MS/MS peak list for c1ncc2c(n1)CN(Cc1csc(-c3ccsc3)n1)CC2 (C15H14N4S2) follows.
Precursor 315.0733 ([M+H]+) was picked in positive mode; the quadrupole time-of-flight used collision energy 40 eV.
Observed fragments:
big peaks	179.994 [C8H6NS2+], 135.080 [C7H9N3+]
mid-size peaks	134.072 [C7H8N3+], 182.010 [C8H8NS2+], 110.007 [C5H4NS+], 70.996
small peaks	152.984, 120.056 [C6H6N3+]
CCS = 174.1
